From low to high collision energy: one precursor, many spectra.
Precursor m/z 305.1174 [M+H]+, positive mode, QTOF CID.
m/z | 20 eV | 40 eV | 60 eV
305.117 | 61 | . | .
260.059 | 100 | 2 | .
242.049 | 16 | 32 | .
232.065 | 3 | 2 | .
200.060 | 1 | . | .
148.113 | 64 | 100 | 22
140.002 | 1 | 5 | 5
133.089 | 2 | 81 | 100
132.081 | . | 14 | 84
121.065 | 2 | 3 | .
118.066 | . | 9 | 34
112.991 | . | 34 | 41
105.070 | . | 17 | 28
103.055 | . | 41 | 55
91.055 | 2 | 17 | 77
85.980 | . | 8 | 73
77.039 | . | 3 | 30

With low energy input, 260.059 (C13H11ClN3O+) is the prominent product ion; with high energy input, 133.089 (C9H11N+) is.
FORMULA	C15H17ClN4O
NAME	5-chloro-N-[2-(dimethylamino)-1-phenylethyl]pyrimidine-4-carboxamide
SMILES	CN(C)CC(NC(=O)c1ncncc1Cl)c1ccccc1
